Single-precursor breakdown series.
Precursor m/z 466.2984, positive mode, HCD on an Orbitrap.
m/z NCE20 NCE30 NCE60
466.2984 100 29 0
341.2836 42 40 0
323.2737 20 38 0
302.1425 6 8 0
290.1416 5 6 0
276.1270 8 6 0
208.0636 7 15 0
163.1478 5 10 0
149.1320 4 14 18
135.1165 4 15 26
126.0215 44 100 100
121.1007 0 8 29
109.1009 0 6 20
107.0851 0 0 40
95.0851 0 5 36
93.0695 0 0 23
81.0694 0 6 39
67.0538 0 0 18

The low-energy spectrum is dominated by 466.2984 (C26H44NO4S+), the high-energy spectrum by 126.0215 (C2H8NO3S+).
Q: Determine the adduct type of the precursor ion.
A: [M+H-H2O]+
Q: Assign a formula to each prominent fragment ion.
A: 341.2836 C24H37O+; 323.2737 C24H35+; 208.0636 C7H14NO4S+; 163.1478 C12H19+; 149.1320 C11H17+; 135.1165 C10H15+; 126.0215 C2H8NO3S+; 121.1007 C9H13+
Q: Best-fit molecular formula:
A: C26H45NO5S
Q: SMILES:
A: CC(CCC(=O)NCCS(=O)(=O)O)C1CCC2C3CCC4CC(O)CCC4(C)C3CCC12C
Q: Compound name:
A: Taurolithocholic acid
Q: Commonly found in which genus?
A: Homo
